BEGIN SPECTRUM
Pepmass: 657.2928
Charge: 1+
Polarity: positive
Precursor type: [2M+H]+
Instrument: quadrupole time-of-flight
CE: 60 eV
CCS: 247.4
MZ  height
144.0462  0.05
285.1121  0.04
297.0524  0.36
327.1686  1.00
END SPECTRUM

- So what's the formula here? C18H20N2O4
- What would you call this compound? (2S,4S)-4-methoxy-1-[2-(naphthalen-2-yloxy)acetyl]pyrrolidine-2-carboxamide
- Structure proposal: c1cc(OCC(=O)N2CC(OC)CC2C(N)=O)cc2ccccc12
